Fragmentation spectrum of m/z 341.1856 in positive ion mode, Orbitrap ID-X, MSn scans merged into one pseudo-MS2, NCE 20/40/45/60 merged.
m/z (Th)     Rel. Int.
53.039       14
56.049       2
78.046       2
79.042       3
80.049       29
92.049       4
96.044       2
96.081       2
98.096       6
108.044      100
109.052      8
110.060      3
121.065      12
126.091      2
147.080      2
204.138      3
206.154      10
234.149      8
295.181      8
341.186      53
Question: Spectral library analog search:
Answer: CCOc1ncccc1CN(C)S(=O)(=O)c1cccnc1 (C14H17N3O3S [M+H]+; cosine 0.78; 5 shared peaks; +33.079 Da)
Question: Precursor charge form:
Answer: [M+H]+
Question: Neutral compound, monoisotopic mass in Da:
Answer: 340.1787
Question: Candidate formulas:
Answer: C20H24N2O3 (-1.1 ppm), C15H33ClN2S2 (+2.8 ppm), C13H24N8OS (-3.1 ppm), C14H30Cl2N4O (-3.9 ppm), C20H27ClF2 (+4.1 ppm); 20 CHNOPSFCl formulas within 5 ppm
Question: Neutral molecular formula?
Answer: C20H24N2O3
Question: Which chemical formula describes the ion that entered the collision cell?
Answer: C20H25N2O3+
Question: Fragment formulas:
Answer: 206.154 C13H20NO+; 121.065 C8H9O+; 108.044 C6H6NO+; 80.049 C5H6N+; 53.039 C4H5+
Question: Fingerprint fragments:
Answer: 121.065 = methoxybenzyl
Question: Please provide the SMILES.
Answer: COc1ccc(CC2CCN(C(=O)C(O)c3cccnc3)CC2)cc1
